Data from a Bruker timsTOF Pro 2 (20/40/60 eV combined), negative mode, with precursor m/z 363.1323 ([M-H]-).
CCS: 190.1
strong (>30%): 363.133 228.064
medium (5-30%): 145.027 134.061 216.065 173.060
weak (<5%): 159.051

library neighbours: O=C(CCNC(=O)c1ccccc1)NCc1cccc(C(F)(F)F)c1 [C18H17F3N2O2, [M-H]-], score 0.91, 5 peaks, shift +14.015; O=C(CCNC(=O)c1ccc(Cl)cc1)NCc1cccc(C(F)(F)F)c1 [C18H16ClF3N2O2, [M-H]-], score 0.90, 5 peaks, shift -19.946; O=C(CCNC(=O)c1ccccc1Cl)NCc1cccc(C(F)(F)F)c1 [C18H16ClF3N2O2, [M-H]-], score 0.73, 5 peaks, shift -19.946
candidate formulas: C9H17F5N8O2 (+0.3 ppm), C19H19F3N2O2 (-0.8 ppm), C15H21N6O3P (-4.7 ppm), C14H26ClN4O3P (-9.7 ppm); 92 CHNOPSFCl formulas within 10 ppm
formula: C19H19F3N2O2
fragments: 228.064 C11H9F3NO-, 216.065 C10H9F3NO-, 173.060 C11H9O2-, 145.027 C7H4F3-, 134.061 C8H8NO-
groups: amide, benzene ring, trifluoromethyl
smiles: Cc1cccc(C(=O)NCCC(=O)NCc2cccc(C(F)(F)F)c2)c1
